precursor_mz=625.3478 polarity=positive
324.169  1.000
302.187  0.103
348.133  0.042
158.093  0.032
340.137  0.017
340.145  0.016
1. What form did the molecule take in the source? [2M+Na]+
2. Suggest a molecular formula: C17H23N3O2
3. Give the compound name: N1-[1-(2,3-dihydro-1H-inden-5-yl)ethyl]pyrrolidine-1,3-dicarboxamide
4. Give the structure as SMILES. CC(NC(=O)N1CCC(C(N)=O)C1)c1ccc2c(c1)CCC2
5. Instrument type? Bruker timsTOF Pro 2
6. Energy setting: 20 eV
7. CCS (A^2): 241.1
